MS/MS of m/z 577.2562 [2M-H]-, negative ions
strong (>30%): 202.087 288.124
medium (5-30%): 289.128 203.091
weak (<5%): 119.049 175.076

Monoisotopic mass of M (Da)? 289.1314. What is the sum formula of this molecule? C16H19NO4. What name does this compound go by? 3-[N-cyclopropyl-1-(2,3-dihydro-1-benzofuran-5-yl)formamido]-2-methylpropanoic acid. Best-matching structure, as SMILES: C(C)(CN(C(=O)c1ccc2c(c1)CCO2)C1CC1)C(=O)O. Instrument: Bruker timsTOF Pro 2. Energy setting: stepped 20/40/60 eV. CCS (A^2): 226.8.
